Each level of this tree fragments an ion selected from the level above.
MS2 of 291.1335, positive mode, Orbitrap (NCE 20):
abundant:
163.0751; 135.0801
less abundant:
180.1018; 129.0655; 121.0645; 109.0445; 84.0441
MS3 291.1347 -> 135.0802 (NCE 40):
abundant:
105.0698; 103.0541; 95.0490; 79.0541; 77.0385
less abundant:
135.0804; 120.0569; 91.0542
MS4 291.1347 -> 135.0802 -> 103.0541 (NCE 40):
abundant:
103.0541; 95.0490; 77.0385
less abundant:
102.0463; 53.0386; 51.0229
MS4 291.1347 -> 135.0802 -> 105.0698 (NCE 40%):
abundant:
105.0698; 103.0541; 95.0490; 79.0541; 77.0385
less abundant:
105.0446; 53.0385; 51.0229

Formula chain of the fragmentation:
C15H19N2O4+ -(C6H8N2O3)-> C9H11O+ -(CH4O)-> C8H7+
C15H19N2O4+ -(C6H8N2O3)-> C9H11O+ -(CH2O)-> C8H9+
{"adduct": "[M+H]+", "formula": "C15H18N2O4", "smiles": "COc1cccc(CCC(=O)NC2CCC(=O)NC2=O)c1"}
